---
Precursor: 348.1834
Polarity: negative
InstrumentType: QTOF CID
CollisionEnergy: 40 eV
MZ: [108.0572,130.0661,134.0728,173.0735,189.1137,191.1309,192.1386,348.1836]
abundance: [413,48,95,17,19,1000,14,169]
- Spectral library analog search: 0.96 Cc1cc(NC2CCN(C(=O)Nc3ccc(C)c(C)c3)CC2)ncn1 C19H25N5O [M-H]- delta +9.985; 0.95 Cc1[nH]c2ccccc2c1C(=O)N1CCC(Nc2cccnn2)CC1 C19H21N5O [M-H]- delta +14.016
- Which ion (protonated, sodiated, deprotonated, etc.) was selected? [M-H]-
- What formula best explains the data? C20H23N5O
- Can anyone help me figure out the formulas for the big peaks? 191.1309 C10H15N4-, 134.0728 C7H8N3-, 130.0661 C9H8N-, 108.0572 C5H6N3-
- Rings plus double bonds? 12
- Canonical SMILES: Cc1ccc(NC2CCN(C(=O)c3c(C)[nH]c4ccccc34)CC2)nn1
